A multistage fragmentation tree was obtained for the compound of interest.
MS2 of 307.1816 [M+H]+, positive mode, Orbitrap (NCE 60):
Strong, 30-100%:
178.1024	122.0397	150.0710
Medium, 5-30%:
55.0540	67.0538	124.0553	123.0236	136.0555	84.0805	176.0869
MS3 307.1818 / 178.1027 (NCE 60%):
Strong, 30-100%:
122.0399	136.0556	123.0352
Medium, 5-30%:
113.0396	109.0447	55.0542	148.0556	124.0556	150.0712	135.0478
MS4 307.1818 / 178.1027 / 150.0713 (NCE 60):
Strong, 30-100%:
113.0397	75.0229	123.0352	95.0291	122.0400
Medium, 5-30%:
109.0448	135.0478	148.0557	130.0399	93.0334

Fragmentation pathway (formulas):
C17H24FN2O2+, minus C6H11NO2 gives C11H13FN+, minus C2H4 gives C9H9FN+
Question: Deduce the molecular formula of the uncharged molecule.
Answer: C17H23FN2O2
Question: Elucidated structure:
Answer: O=C(NC1CCCN(c2ccccc2F)C1)C1CCOCC1
